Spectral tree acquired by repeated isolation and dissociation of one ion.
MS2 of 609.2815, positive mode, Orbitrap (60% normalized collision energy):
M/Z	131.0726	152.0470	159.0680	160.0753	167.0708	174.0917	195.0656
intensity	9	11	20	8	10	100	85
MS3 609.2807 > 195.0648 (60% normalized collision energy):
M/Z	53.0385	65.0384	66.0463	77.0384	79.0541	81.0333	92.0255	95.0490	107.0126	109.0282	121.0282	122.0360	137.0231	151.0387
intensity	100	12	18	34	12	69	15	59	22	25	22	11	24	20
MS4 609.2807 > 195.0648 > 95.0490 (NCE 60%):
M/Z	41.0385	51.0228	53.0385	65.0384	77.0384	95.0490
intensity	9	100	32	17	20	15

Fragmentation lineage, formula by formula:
C33H41N2O9+ -(C23H30N2O5)-> C10H11O4+ -(C4H4O3)-> C6H7O+
{"adduct": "[M+H]+", "formula": "C33H40N2O9", "smiles": "O=C(OC1CC2CN3CCc4c([nH]c5cc(OC)ccc45)C3CC2C(C(=O)OC)C1OC)c1cc(OC)c(OC)c(OC)c1", "name": "reserpine", "main_genus": "Rauvolfia"}
